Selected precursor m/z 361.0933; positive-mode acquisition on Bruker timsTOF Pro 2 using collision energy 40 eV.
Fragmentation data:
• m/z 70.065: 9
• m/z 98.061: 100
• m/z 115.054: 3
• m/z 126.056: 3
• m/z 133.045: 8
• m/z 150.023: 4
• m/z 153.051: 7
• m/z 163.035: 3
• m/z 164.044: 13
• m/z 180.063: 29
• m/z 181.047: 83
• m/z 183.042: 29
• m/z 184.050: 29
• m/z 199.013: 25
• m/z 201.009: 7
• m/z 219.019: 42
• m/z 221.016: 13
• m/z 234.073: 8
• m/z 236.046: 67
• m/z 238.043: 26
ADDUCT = [M+H]+
FORMULA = C16H16ClF3N2O2
SMILES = CN1CC(C(=O)NC2(c3cc(C(F)(F)F)ccc3Cl)CC2)CC1=O
